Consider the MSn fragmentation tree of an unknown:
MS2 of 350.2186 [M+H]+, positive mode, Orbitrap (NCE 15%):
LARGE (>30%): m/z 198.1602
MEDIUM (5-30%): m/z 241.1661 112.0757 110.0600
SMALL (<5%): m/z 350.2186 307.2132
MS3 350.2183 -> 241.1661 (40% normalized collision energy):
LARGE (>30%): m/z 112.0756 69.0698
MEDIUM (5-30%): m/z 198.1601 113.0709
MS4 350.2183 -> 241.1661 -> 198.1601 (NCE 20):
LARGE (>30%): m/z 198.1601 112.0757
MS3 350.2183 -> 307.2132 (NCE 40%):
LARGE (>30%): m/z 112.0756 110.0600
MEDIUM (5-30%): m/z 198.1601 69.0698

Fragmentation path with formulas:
C17H28N5O3+ -(C6H7NO)-> C11H21N4O2+ -(CHNO)-> C10H20N3O+
C17H28N5O3+ -(CHNO)-> C16H27N4O2+
Q: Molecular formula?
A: C17H27N5O3
Q: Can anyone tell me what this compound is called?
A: N-[(2-ethyl-1,3-oxazol-5-yl)methyl]-4-(piperidine-1-carbonyl)piperazine-1-carboxamide
Q: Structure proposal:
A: C(NC(=O)N1CCN(C(=O)N2CCCCC2)CC1)c1cnc(CC)o1
